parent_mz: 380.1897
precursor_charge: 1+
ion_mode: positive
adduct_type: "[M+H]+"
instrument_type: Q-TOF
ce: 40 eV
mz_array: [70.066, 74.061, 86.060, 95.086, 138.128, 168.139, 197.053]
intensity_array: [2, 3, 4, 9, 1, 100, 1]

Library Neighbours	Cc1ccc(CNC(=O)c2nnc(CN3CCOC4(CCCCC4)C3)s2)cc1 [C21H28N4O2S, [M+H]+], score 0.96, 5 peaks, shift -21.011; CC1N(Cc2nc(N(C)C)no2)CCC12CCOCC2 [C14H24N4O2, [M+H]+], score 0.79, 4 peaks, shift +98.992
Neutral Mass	379.1820
Candidate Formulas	C18H23F2N5O2 (+1.2 ppm), C15H30ClN5O2S (+4.1 ppm), C13H23F6N5O (+4.6 ppm), C15H27ClFN5O3 (+10.0 ppm); 60 CHNOPSFCl formulas within 10 ppm
Formula	C18H23F2N5O2
Fragments	168.139 C10H18NO+; 95.086 C7H11+; 86.060 C4H8NO+
Groups	tertiary amine; benzene ring; morpholine
Smiles	FC(F)Oc1ccc(-n2nnnc2CN2CCOC3(CCCCC3)C2)cc1
